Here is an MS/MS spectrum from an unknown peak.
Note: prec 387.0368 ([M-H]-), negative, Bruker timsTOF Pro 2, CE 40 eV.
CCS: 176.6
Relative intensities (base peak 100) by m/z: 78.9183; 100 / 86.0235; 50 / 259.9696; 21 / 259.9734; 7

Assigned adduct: [M-H]-. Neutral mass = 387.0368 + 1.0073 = 388.0441 Da.
The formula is C15H18BrFN2O4 (+1.7 ppm, RDBE 7).
Interpreting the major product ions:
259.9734 C9H8BrFNO2-, loss of C6H9NO2
259.9696 C12H7BrNO-, loss of C3H10FNO3
86.0235 C3H4NO2-, loss of C12H13BrFNO2
78.9183 Br-, loss of C15H17FN2O4; bromide
Candidate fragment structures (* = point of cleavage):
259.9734 *OCCN(*)C(=O)c1cc(Br)ccc1F
86.0235 *N(C)CC(=O)O
Final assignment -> 2-({[4-(5-bromo-2-fluorobenzoyl)morpholin-2-yl]methyl}(methyl)amino)acetic acid, C15H18BrFN2O4, CN(CC(=O)O)CC1CN(C(=O)c2cc(Br)ccc2F)CCO1
